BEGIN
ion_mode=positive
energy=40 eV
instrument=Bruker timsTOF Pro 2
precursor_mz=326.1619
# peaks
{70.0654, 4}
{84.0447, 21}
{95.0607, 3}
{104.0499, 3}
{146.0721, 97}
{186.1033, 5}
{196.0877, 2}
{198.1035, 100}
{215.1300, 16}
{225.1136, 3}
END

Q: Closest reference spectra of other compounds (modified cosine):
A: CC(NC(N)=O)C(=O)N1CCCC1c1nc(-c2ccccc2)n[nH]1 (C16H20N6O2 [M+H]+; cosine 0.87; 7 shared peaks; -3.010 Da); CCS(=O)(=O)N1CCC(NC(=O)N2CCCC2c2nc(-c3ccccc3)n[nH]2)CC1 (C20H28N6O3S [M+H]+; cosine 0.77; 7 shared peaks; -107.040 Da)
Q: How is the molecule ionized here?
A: [M+H]+
Q: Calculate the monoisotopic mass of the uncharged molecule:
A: 325.1539
Q: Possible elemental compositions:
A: C9H21ClFN9O (+1.4 ppm), C17H19N5O2 (+2.3 ppm), C10H24N5O5P (+9.6 ppm); 31 CHNOPSFCl formulas within 10 ppm
Q: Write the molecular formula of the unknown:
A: C17H19N5O2
Q: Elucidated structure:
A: O=C1CCC(C(=O)N2CCCC2c2nc(-c3ccccc3)n[nH]2)N1
